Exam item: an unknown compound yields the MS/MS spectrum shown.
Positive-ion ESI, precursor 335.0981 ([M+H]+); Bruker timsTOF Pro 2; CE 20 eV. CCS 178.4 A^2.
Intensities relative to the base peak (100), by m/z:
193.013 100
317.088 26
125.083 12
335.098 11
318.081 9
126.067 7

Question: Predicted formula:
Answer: C15H15FN4O2S
Question: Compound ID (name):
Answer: 4-fluoro-N-[(1S)-2-hydroxy-1-(5-methyl-1H-1,2,4-triazol-3-yl)ethyl]-3-methyl-1-benzothiophene-2-carboxamide
Question: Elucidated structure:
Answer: Cc1nc(C(CO)NC(=O)c2sc3cccc(F)c3c2C)n[nH]1
